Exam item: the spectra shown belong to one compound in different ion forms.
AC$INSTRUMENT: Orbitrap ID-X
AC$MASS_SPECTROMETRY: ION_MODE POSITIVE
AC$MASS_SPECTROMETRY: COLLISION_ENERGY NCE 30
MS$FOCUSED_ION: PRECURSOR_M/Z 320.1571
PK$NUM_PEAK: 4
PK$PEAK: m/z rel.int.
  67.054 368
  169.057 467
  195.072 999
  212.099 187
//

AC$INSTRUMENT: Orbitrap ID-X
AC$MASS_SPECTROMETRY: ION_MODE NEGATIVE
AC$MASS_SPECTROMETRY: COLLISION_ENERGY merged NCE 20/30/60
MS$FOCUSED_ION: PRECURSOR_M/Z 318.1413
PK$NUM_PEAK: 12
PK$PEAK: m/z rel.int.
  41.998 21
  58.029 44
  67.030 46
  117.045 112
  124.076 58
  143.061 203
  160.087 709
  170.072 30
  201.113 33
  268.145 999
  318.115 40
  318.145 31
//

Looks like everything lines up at 319.1498 from 320.1571 as [M+H]+; 319.1486 from 318.1413 as [M-H]- neutral.
Formula	C17H19F2N3O
Fragments	from the [M+H]+ precursor, 212.099 C10H12F2N3+, 195.072 C10H9F2N2+, 169.057 C8H7F2N2+, 67.054 C5H7+
Smiles	CC(NC(=O)CC1C=CCC1)c1nc2ccccc2n1C(F)F
